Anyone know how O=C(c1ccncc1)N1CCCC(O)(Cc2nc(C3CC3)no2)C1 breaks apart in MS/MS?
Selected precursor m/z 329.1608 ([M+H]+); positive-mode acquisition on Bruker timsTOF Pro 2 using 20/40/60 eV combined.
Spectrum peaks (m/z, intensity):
strong (>30%): 78.034 [C5H4N+] 106.029 [C6H4NO+] 311.151 [C17H19N4O2+] 329.162 [C17H21N4O3+]
medium (5-30%): 80.050 [C5H6N+] 201.103 [C12H13N2O+] 205.098 [C11H13N2O2+]
weak (<5%): 96.081 [C6H10N+] 123.055 [C6H7N2O+] 177.102 [C10H13N2O+] 216.113 [C12H14N3O+] 229.097
Collision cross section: 178.2
